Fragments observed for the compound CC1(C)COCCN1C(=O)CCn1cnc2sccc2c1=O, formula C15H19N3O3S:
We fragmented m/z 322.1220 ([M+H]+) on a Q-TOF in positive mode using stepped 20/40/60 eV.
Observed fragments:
**30-100%** 98.061 [C5H8NO+]	153.013 [C6H5N2OS+]	170.118 [C9H16NO2+]	207.023 [C9H7N2O2S+]	322.122 [C15H20N3O3S+]
**5-30%** 209.020
**0-5%** 70.029 [C3H4NO+]	116.108 [C6H14NO+]	135.002 [C6H3N2S+]	155.009
Collision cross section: 175.4
